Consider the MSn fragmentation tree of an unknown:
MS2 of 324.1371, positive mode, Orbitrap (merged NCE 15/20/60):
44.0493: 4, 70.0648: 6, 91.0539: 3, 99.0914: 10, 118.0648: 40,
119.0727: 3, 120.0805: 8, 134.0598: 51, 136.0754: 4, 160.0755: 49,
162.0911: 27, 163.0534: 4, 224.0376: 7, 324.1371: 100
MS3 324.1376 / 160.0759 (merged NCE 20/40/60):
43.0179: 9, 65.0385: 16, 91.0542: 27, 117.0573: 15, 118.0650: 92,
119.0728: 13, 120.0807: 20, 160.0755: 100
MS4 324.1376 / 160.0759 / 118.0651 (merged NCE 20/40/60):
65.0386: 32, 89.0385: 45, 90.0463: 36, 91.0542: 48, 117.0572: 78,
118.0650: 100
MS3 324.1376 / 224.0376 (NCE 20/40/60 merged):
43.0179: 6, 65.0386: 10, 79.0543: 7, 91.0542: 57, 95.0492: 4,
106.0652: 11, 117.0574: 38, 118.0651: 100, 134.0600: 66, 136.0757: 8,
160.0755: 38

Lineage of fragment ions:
C15H22N3O3S+, minus C5H12N2O2S gives C10H10NO+, minus C2H2O gives C8H8N+
C15H22N3O3S+, minus C5H12N2 gives C10H10NO3S+
Ionized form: [M+H]+. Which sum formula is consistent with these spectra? C15H21N3O3S. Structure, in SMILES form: CC(=O)N1CCc2cc(S(=O)(=O)N3CCCNCC3)ccc21.
